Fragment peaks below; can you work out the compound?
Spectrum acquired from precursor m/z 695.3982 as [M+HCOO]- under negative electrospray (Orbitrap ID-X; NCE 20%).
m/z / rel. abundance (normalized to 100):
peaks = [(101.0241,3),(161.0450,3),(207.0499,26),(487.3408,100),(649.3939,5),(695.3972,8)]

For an [M+HCOO]- ion, the uncharged species has mass 695.3982 - 44.9982 = 650.4000 Da.
Even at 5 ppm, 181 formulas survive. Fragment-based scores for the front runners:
C32H54N6O8 -0.5 ppm, 96%
C40H58O5S -0.8 ppm, 96%
C37H56F2O7 +0.9 ppm, 96%
C36H58O10 -4.6 ppm, 100%
With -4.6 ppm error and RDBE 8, C36H58O10 fits the fragments better than the alternatives.
Main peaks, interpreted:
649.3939 C36H57O10-, loss of formic acid from the adduct (CH2O2)
487.3408 C30H47O5-, loss of C7H12O7
207.0499 C7H11O7-, loss of C30H48O5
Explained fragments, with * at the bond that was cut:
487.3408 *OC(=O)C12CCC(C)(C)CC1C1=CCC3C4(C)CC(O)C(O)C(C)(CO)C4CCC3(C)C1(C)CC2
207.0499 *C(=O)OC1OC(CO)C(O)C(O)C1O
What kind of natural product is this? Terpenoids; Triterpenoids
Final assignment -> Arjunglucoside II, C36H58O10, CC1(C)CCC2(C(=O)OC3OC(CO)C(O)C(O)C3O)CCC3(C)C(=CCC4C5(C)CC(O)C(O)C(C)(CO)C5CCC43C)C2C1
Other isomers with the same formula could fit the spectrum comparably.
